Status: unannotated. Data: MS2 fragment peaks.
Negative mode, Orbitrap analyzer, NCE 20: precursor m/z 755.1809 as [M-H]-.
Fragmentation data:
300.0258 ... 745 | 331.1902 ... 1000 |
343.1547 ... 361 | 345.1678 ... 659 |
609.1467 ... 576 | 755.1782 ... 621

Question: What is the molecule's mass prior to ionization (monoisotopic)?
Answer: 756.1902
Question: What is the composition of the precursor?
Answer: C36H35O18-
Question: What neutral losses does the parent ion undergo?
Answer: C9H6O2 (a coumaroyl unit) to 609.1467
Question: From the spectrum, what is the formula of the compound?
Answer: C36H36O18
Question: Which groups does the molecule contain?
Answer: ester, phenol, alcohol, glycoside, benzene ring
Question: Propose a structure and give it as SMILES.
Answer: CC1OC(OCC2OC(Oc3c(-c4ccc(O)c(O)c4)oc4cc(O)cc(O)c4c3=O)C(O)C(O)C2OC(=O)C=Cc2ccc(O)cc2)C(O)C(O)C1O
Question: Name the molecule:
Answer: Variabiloside E
Question: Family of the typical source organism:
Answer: Rubiaceae
